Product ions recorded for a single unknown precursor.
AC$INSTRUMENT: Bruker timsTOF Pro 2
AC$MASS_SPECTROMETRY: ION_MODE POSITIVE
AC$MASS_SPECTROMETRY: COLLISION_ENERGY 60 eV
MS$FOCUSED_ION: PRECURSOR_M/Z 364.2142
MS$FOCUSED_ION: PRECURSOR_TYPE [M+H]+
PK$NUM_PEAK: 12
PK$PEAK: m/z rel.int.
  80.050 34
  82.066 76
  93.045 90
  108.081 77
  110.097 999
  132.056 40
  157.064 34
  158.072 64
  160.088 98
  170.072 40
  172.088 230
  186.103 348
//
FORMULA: C21H25N5O
GROUPS: amide, tertiary amine, benzene ring, pyridine, piperidine
SMILES: Cc1ccccc1NC(=O)C(C)N1CCC(c2nnc3ccccn23)CC1
NAME: N-(2-methylphenyl)-2-(4-{[1,2,4]triazolo[4,3-a]pyridin-3-yl}piperidin-1-yl)propanamide
